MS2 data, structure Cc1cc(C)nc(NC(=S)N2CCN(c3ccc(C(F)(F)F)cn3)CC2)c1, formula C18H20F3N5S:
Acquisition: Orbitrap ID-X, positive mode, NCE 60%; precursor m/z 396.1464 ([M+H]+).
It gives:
dominant (30-100%): m/z 165.0484 [C8H9N2S+]
intermediate (5-30%): m/z 106.0652 [C7H8N+], 124.0758, 189.0639 [C8H8F3N2+]
minor (0-5%): m/z 79.0543, 95.0492, 140.0531
